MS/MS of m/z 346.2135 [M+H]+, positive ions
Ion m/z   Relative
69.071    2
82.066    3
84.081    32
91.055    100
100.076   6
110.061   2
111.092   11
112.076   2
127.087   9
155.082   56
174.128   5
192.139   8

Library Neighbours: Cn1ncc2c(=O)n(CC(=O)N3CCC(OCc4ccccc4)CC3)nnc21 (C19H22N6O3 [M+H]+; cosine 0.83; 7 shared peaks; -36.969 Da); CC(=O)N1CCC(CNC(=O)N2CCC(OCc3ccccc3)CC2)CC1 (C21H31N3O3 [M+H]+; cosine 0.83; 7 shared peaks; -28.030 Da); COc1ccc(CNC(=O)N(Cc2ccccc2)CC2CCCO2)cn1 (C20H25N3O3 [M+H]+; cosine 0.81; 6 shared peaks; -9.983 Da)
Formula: C19H27N3O3
Rdbe: 8
Smiles: O=C1NCCCCC1NC(=O)N1CCC(OCc2ccccc2)CC1
Instrument: Bruker timsTOF Pro 2
Collision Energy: 40 eV
